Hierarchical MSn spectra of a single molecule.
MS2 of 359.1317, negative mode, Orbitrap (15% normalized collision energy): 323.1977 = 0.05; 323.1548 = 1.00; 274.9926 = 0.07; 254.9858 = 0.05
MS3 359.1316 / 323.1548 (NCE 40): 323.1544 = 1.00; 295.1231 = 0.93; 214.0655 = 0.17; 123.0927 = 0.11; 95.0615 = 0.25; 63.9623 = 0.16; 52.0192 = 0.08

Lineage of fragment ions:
C15H24ClN4O2S-, minus ClH gives C15H23N4O2S-
Adduct	[M+Cl]-
Formula	C15H24N4O2S
Smiles	O=S(=O)(NC1CCNC12CCC2)c1ccnn1CC1CCC1
